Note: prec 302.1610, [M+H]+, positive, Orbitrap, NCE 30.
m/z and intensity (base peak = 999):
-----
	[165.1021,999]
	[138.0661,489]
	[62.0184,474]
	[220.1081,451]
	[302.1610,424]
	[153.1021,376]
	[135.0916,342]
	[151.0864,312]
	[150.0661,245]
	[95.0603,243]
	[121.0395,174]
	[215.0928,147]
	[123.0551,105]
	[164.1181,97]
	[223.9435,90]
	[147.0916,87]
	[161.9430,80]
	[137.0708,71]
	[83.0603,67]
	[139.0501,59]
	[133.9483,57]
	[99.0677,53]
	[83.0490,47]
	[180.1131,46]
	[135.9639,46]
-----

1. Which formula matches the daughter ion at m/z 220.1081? C11H14N3O2+
2. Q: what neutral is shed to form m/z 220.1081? C4H6N2
3. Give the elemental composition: C15H19N5O2
4. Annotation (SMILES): Cc1nnccc1C(=O)NCC1(c2cnn(C)c2)CCCO1
